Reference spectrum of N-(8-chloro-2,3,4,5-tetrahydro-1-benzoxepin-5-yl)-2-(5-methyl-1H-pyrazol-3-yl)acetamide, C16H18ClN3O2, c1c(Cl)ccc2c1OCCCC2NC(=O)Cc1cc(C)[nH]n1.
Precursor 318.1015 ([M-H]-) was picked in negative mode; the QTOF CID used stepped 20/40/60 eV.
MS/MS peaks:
<peaks>
95.0617|66 "C5H7N2-"
121.0410|8 "C6H5N2O-"
126.9959|23 "C6H4ClO-"
138.0674|13 "C6H8N3O-"
154.0049|4 "C7H5ClNO-"
179.0256|9
196.0529|14 "C10H11ClNO-"
222.0345|3 "C11H9ClNO2-"
318.1025|100 "C16H17ClN3O2-"
</peaks>
Collision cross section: 177.2
